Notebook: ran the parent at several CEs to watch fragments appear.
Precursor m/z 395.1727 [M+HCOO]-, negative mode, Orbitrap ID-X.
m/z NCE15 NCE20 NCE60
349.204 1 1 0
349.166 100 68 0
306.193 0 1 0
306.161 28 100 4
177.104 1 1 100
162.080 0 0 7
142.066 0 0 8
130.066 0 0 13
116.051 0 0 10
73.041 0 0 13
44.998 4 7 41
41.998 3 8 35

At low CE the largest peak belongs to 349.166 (C20H21N4O2-); by high CE, 177.104 (C10H13N2O-) is largest.
MS2 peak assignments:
349.166 C20H21N4O2-; 306.161 C19H20N3O-; 177.104 C10H13N2O-; 130.066 C9H8N-; 116.051 C8H6N-; 73.041 C2H5N2O-; 41.998 CNO-
So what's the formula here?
C20H22N4O2
Structure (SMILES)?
C(N)(=O)NC(Cc1c[nH]c2ccccc12)C(=O)NC(C)c1ccccc1
